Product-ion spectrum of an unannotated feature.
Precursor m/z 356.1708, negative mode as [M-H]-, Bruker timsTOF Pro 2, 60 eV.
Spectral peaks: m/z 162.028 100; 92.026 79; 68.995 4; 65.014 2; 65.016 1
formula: C16H22F3N5O
smiles: C(F)(F)(F)c1ccnc(NCCNC(=O)C2CC2C2CCNCC2)n1
